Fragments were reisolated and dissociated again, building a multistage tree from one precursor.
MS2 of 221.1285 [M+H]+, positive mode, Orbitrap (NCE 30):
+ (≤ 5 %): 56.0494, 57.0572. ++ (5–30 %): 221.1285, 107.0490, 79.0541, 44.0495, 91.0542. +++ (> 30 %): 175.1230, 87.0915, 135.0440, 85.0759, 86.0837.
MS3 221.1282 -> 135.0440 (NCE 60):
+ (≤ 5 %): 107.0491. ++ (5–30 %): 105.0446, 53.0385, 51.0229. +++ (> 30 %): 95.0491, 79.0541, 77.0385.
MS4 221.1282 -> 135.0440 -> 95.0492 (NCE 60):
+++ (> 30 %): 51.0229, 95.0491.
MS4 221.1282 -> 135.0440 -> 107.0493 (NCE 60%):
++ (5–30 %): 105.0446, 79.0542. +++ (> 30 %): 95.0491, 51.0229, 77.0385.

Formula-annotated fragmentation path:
C12H17N2O2+ -(C4H10N2)-> C8H7O2+ -(C2O)-> C6H7O+
C12H17N2O2+ -(C4H10N2)-> C8H7O2+ -(CO)-> C7H7O+
1. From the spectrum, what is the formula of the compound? C12H16N2O2
2. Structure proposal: O=C(O)C(c1ccccc1)N1CCNCC1
